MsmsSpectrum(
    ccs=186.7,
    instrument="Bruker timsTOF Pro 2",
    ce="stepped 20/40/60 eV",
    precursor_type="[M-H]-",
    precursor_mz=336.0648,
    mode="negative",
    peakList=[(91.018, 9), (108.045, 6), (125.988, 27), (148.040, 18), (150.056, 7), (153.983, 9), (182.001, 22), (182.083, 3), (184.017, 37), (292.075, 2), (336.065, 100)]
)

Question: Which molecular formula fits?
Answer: C16H16ClNO5
Question: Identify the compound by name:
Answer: methyl 5-{[1-(3-chloro-4-hydroxyphenyl)-N-methylformamido]methyl}-2-methylfuran-3-carboxylate
Question: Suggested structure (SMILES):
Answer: COC(=O)c1cc(CN(C)C(=O)c2ccc(O)c(Cl)c2)oc1C
